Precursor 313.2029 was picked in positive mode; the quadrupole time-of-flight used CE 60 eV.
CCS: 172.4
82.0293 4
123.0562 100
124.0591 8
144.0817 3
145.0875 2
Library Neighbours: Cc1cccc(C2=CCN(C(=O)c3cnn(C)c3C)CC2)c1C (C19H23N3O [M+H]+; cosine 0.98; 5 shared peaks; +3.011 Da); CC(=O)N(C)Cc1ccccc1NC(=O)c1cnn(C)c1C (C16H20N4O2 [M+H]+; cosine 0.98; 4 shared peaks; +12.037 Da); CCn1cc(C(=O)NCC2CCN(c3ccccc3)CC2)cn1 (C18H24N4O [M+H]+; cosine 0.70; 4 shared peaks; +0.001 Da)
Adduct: [M+H]+
Candidate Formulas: C18H24N4O (+2.0 ppm), C14H29FO6 (+2.6 ppm), C12H26F2N4O3 (-5.4 ppm), C14H30ClFN2O2 (-7.6 ppm); 20 CHNOPSFCl formulas within 10 ppm
Formula: C18H24N4O
Precursor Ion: C18H25N4O+
Fragments: 144.0817 C10H10N+; 123.0562 C6H7N2O+; 82.0293 C4H4NO+
Smiles: CCC1CN(C)c2ccccc2CN1C(=O)c1cn(C)nc1C
Name: 4-(1,3-dimethyl-1H-pyrazole-4-carbonyl)-3-ethyl-1-methyl-2,3,4,5-tetrahydro-1H-1,4-benzodiazepine
